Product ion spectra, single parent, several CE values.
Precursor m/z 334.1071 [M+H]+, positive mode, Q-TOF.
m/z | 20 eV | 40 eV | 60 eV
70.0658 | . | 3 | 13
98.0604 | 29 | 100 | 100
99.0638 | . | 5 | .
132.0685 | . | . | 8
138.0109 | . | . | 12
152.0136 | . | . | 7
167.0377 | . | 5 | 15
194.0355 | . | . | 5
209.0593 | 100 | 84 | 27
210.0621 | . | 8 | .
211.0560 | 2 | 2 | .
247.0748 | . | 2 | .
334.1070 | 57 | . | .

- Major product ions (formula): 98.0604 C5H8NO+, 70.0658 C4H8N+
- Assigned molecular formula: C15H16ClN5O2
- SMILES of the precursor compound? CN1C(=O)CCC1C(=O)Nc1nc(-c2ccccc2Cl)nn1C
